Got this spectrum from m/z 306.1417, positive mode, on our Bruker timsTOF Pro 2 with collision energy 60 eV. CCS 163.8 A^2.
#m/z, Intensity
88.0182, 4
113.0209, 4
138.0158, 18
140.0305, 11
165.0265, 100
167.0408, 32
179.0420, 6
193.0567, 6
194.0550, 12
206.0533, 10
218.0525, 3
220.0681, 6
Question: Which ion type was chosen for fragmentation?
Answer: [M+H]+
Question: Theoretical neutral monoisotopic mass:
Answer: 305.1340
Question: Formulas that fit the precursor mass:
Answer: C8H19ClF3N7 (+0.5 ppm), C11H15N9O2 (-1.5 ppm), C16H17F2N3O (+1.5 ppm), C11H17F6N3 (+5.8 ppm), C16H20FN3S (-5.8 ppm); 25 CHNOPSFCl formulas within 10 ppm
Question: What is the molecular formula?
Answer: C16H17F2N3O
Question: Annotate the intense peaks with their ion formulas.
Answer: 220.0681 C11H8F2N3+, 206.0533 C10H6F2N3+, 179.0420 C9H5F2N2+, 167.0408 C8H5F2N2+, 165.0265 C8H3F2N2+
Question: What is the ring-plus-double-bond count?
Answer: 9
Question: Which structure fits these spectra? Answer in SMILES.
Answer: Fc1cc2ncc(N(CC3CCOC3)C3CC3)nc2cc1F
